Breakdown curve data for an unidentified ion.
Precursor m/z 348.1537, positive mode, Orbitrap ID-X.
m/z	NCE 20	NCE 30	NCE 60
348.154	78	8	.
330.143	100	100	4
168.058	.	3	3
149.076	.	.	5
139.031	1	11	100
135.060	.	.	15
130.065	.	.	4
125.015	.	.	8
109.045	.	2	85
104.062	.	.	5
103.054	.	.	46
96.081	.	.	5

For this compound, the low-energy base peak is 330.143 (C20H22ClFN+) and the high-energy base peak is 139.031 (C8H8Cl+).
ADDUCT: [M+H]+
FRAGMENTS: 330.143 C20H22ClFN+; 139.031 C8H8Cl+; 135.060 C9H8F+; 109.045 C7H6F+; 103.054 C8H7+
FORMULA: C20H23ClFNO
NAME: Eliprodil
SMILES: OC(CN1CCC(Cc2ccc(F)cc2)CC1)c1ccc(Cl)cc1
